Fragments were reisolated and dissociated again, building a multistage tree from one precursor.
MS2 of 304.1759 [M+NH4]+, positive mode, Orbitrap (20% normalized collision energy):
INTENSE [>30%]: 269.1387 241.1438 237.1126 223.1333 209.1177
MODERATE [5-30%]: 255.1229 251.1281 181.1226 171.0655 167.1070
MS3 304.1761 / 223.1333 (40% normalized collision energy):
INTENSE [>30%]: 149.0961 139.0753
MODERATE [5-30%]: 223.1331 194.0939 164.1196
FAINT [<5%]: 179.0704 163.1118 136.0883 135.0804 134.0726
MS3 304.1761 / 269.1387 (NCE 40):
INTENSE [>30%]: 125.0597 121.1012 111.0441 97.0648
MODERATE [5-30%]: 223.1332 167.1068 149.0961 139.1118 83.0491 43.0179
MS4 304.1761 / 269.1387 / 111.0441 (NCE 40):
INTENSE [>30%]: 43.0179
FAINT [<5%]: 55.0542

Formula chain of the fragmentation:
C14H26NO6+, minus CH7NO3 gives C13H19O3+
C14H26NO6+, minus H5NO gives C14H21O5+, minus C8H14O3 gives C6H7O2+
FORMULA	C14H22O6
NAME	methyl 2-ethyl-4-[(3R,4R,5S)-5-hydroxy-4,5-dimethyl-2-oxooxolan-3-yl]-2-methyl-3-oxobutanoate
SMILES	CCC(C)(C(=O)CC1C(=O)OC(C)(O)C1C)C(=O)OC
